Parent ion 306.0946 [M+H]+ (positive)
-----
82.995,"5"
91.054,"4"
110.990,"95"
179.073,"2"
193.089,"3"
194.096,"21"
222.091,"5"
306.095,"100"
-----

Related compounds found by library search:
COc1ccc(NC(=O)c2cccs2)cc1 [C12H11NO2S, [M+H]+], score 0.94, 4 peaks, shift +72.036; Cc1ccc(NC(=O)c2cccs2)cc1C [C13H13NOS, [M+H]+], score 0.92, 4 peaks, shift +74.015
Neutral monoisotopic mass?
305.0874
Which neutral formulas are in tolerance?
C19H15NOS (-0.4 ppm), C13H18Cl2FN3 (+3.7 ppm), C12H12FN7S (+4.7 ppm); 25 CHNOPSFCl formulas within 5 ppm
Which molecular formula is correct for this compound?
C19H15NOS
What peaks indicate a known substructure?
91.054 = benzyl/tropylium
Connectivity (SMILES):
O=C(c1cccs1)N1c2ccccc2CCc2ccccc21
Compound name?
5-(2-Thienylcarbonyl)-10,11-dihydro-5H-dibenzo[b,f]azepine
Which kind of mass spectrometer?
Orbitrap ID-X, MSn scans merged into one pseudo-MS2
CE:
NCE 15/20/40/45/60 merged
